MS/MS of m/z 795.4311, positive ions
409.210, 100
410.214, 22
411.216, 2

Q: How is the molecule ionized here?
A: [2M+Na]+
Q: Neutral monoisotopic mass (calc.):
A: 386.2206
Q: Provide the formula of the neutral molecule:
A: C22H30N2O4
Q: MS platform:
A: Bruker timsTOF Pro 2
Q: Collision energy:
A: 60 eV
Q: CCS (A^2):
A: 282.9
